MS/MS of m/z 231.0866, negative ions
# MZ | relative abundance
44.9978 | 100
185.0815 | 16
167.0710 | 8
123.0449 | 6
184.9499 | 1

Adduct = [M+HCOO]-
Formula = C9H14O4
Precursor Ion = C10H15O6-
Neutral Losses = CH2O2 (formic acid from the adduct) to 185.0815
Rdbe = 3
Np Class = Polyketides > Linear polyketides > Acetogenins
Smiles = CC(O)CC1=CC(C(C)O)OC1=O
Main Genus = Aspergillus
Instrument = Orbitrap ID-X
Collision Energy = NCE 15/20/60 merged
